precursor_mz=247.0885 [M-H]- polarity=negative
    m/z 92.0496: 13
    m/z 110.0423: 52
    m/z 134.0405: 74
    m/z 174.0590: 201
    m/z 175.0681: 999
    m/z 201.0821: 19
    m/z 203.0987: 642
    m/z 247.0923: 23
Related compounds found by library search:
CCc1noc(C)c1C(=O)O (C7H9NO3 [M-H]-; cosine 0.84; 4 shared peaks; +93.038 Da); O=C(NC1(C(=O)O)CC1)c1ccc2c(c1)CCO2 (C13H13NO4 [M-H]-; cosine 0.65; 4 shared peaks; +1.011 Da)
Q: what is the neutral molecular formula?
C13H13FN2O2
Give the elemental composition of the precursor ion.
C13H12FN2O2-
Annotate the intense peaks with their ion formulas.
203.0987 C12H12FN2-; 175.0681 C10H8FN2-
SMILES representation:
CCCc1c(C(=O)O)cnn1-c1cccc(F)c1
Which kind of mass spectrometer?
Bruker timsTOF Pro 2
Which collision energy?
20 eV
CCS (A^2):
159.3
